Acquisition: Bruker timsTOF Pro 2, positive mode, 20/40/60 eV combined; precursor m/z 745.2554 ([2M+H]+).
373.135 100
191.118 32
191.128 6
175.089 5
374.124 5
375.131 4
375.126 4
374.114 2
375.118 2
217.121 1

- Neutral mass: 372.1256
- Predicted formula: C18H20N4O3S
- Proposed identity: 3-{[4-(4-hydroxyphenyl)piperazin-1-yl]methyl}-2H-1lambda6,2,4-benzothiadiazine-1,1-dione
- Output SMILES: O=S1(=O)NC(CN2CCN(c3ccc(O)cc3)CC2)=Nc2ccccc21
